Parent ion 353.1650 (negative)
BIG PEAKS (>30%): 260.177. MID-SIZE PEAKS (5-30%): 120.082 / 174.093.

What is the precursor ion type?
[M-H]-
What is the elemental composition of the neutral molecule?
C16H26N4O3S
What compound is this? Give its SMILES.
CCc1ccc(NC(=O)C(C)N2CCN(S(=O)(=O)NC)CC2)cc1
Assigned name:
N-(4-ethylphenyl)-2-[4-(methylsulfamoyl)piperazin-1-yl]propanamide
Instrument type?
Bruker timsTOF Pro 2
Which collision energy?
40 eV
CCS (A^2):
189.8
